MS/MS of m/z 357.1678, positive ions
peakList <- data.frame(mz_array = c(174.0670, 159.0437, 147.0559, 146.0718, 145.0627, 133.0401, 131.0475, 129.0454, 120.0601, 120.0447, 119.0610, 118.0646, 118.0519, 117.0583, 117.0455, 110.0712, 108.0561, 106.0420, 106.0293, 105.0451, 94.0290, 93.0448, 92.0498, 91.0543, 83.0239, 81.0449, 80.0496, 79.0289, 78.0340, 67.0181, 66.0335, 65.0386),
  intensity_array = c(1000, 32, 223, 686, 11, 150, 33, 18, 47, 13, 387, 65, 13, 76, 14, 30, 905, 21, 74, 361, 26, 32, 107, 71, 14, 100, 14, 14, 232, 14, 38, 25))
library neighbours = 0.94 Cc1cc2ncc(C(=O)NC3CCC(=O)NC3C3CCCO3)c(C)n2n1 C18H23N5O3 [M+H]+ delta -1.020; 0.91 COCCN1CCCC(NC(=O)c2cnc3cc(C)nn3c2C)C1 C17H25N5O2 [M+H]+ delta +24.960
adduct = [M+H]+
candidate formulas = C17H20N6O3 (+2.3 ppm), C14H24ClF3N4O (+4.1 ppm), C16H27F3O3S (-7.8 ppm); 66 CHNOPSFCl formulas within 10 ppm
formula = C17H20N6O3
fragments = 174.0670 C9H8N3O+; 147.0559 C8H7N2O+; 146.0718 C8H8N3+; 133.0401 C7H5N2O+; 119.0610 C7H7N2+; 108.0561 C5H6N3+; 105.0451 C6H5N2+; 78.0340 C5H4N+
smiles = CC1CN(C(=O)c2cnc3cc(C)nn3c2C)CC(c2nc(C)no2)O1
instrument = Bruker timsTOF Pro 2
collision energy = 60 eV
ccs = 187.6
